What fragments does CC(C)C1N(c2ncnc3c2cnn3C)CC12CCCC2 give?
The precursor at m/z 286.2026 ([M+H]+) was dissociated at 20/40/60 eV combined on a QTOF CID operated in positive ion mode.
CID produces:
LESS ABUNDANT, 5-30% at m/z 150.079 [C6H8N5+]; 95.086 [C7H11+]; 81.070 [C6H9+].
ABUNDANT, above 30% of base peak at m/z 162.078 [C7H8N5+]; 286.203 [C16H24N5+]; 133.052 [C6H5N4+].
